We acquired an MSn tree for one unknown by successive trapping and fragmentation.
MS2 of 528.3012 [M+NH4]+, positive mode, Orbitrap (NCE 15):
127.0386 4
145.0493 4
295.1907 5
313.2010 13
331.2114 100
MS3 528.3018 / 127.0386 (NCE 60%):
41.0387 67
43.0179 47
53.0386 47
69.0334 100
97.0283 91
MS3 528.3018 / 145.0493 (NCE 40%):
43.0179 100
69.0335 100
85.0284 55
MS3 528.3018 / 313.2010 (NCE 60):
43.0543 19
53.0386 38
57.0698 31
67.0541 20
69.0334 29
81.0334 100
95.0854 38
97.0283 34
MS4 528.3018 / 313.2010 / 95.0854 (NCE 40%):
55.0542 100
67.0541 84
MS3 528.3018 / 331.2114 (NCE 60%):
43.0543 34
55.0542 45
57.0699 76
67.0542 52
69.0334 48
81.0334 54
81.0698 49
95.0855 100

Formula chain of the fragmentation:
C23H46NO12+, minus C17H39NO9 gives C6H7O3+
C23H46NO12+, minus C17H37NO8 gives C6H9O4+
C23H46NO12+, minus C6H17NO7 gives C17H29O5+, minus C10H18O5 gives C7H11+
C23H46NO12+, minus C6H15NO6 gives C17H31O6+
{"formula": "C23H42O12", "smiles": "CC(C)CCCCCCCC(=O)OCC1OC(OC2OC(CO)C(O)C(O)C2O)C(O)C(O)C1O"}
